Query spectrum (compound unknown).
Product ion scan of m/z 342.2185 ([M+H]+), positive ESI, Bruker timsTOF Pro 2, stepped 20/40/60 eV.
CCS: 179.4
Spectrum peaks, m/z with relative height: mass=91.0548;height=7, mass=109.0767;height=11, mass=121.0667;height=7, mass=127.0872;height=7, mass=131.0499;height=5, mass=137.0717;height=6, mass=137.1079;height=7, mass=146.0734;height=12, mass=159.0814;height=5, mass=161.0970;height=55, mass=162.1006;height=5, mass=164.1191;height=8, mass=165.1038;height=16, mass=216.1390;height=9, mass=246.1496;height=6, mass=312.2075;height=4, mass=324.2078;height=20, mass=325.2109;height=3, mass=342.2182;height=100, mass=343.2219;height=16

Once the [M+H]+ adduct is accounted for, M = 342.2185 - 1.0073 = 341.2112 Da.
Formula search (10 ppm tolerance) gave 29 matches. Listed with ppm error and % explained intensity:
C17H28FN3O3 -0.7 ppm, 79%
C20H27N3O2 +2.6 ppm, 85%
C15H28ClN7 +5.1 ppm, 73%
C13H24FN9O +7.1 ppm, 85%
Coverage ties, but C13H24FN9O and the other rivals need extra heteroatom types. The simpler C20H27N3O2 is right (+2.6 ppm; RDBE 9).
Annotated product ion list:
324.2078 C20H26N3O+, loss of water (H2O)
165.1038 C9H13N2O+, loss of C11H15NO
161.0970 C11H13O+, loss of C9H15N3O
146.0734 C8H8N3+, loss of C12H20O2
109.0767 C6H9N2+, loss of C14H19NO2
Bond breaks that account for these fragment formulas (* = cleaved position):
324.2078 *CCC(NC1CCc2ccc(OC)cc2C1)C(*)c1nccn1CC
165.1038 *C1CCOC1c1nccn1CC
161.0970 *C1CCc2ccc(OC)cc2C1
109.0767 *C(*)c1nccn1CC
Taken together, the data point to CCn1ccnc1C1OCCC1NC1CCc2ccc(OC)cc2C1 (C20H27N3O2).
Note: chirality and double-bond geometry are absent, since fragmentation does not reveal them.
